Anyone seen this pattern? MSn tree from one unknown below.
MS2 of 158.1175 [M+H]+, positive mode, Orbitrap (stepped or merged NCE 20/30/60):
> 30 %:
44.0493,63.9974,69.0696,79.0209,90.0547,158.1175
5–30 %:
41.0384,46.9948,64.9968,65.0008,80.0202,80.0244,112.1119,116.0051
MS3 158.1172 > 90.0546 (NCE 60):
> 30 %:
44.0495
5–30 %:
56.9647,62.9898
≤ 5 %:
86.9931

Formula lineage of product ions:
C8H16NO2+ -(C5H8)-> C3H8NO2+
formula: C8H15NO2
smiles: N(C1CCCC1)C(C)C(=O)O
